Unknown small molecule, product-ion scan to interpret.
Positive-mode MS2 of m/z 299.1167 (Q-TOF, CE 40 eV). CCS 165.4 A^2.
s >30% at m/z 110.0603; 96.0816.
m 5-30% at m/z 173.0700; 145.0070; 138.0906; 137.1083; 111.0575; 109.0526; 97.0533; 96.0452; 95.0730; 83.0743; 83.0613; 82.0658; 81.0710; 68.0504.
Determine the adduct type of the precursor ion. [M+H]+. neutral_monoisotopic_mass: 298.1100. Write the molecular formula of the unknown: C12H18N4O3S. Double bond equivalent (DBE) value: 6. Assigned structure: C12CN(C)C(=O)C1CCCN2S(=O)(=O)c1ccnn1C.
